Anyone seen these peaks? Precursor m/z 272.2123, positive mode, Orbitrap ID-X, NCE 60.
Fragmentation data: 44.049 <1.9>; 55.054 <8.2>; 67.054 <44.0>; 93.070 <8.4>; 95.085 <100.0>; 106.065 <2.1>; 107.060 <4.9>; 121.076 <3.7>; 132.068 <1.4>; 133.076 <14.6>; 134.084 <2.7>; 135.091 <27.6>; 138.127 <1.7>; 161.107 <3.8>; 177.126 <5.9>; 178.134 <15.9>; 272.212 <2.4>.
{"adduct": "[M+H]+", "neutral_mass": "271.2048", "precursor_ion": "C17H26N3+", "fragments": "178.134 C10H16N3+, 177.126 C10H15N3+, 135.091 C8H11N2+, 133.076 C8H9N2+, 95.085 C7H11+, 93.070 C7H9+, 67.054 C5H7+, 55.054 C4H7+", "formula": "C17H25N3", "rdbe": "7", "groups": "tertiary amine, aniline nitrogen, benzene ring, piperazine", "smiles": "Nc1ccc(N2CCN(C3CC4CCC3C4)CC2)cc1"}
